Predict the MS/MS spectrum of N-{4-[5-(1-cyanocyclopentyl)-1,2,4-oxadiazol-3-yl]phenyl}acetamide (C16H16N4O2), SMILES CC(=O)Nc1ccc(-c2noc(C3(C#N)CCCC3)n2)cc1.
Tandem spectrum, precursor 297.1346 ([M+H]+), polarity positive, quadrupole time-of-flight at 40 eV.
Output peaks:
intense [> 30 %]: 213.0784 / 255.0884. moderate [5–30 %]: 133.0645 / 185.0825 / 214.0686 / 255.1216 / 297.1355. faint [≤ 5 %]: 227.0940.
